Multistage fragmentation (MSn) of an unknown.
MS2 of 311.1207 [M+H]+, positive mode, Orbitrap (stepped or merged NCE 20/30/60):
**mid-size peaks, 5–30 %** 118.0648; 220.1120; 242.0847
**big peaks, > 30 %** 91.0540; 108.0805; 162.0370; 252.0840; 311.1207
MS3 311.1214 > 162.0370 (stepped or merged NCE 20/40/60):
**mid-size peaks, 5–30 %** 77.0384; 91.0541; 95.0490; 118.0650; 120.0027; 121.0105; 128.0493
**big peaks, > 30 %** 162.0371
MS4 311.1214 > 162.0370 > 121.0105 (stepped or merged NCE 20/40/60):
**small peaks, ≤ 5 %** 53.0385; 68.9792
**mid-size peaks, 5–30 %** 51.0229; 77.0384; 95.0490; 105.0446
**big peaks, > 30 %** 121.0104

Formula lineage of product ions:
C18H19N2OS+ -(C9H11NO)-> C9H8NS+ -(C2H3N)-> C7H5S+
- Based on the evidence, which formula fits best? C18H18N2OS
- Translate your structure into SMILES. Cn1cc(SCC(=O)NCc2ccccc2)c2ccccc21
